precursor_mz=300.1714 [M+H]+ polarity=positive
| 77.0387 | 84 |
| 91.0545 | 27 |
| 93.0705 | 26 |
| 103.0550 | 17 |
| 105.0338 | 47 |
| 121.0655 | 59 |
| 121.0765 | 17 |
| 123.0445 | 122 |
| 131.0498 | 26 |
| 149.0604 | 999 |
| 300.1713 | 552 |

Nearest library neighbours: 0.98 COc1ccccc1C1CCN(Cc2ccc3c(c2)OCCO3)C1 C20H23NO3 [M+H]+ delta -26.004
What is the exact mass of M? 299.1634
Anyone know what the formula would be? C17H21N3O2
SMILES: c1cn2c(n1)CCC(CNCc1ccc3c(c1)OCCO3)C2
MS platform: Bruker timsTOF Pro 2
Energy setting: 20/40/60 eV combined
CCS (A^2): 167.7
